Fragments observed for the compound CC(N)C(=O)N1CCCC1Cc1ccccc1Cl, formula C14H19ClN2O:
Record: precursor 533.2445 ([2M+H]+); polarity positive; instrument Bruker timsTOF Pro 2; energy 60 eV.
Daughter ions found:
[mz[144.093] = 38 "C11H12+" / mz[179.064] = 67 "C11H12Cl+" / mz[196.088] = 100 "C11H15ClN+" / mz[222.105] = 22 "C13H17ClN+"]
